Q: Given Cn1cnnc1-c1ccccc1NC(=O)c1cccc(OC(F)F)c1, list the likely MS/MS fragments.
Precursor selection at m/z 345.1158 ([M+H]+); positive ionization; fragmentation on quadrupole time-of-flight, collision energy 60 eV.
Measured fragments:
74.0165:5 75.0242:12 92.0266:10 93.0346:2 95.0303:100 108.0570:5 115.0361:12 121.0294:5 123.0362:6 143.0313:42 171.0296:36 201.0786:3 232.0876:3 248.1067:2 260.1063:5
